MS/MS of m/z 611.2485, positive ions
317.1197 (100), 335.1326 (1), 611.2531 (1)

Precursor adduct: [2M+Na]+
Which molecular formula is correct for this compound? C14H16F2N4O
Proposed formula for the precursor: C28H32F4N8NaO2+
Which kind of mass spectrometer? Bruker timsTOF Pro 2
CE: 20 eV
Collision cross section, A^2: 241.3
